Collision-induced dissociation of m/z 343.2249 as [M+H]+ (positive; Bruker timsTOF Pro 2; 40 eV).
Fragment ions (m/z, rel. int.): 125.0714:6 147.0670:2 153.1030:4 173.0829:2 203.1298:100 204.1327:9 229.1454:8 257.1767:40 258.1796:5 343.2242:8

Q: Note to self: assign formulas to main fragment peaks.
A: 257.1767 C15H21N4+, 229.1454 C13H17N4+, 203.1298 C11H15N4+, 153.1030 C8H13N2O+, 125.0714 C6H9N2O+
Q: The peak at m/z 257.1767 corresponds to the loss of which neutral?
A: C3H6N2O
Q: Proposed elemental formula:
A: C18H26N6O
Q: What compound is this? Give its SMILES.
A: CC(C)(C)c1cc2c(N3CCC(N4CCNC4=O)CC3)nccn2n1
Q: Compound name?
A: 1-(1-{2-tert-butylpyrazolo[1,5-a]pyrazin-4-yl}piperidin-4-yl)imidazolidin-2-one
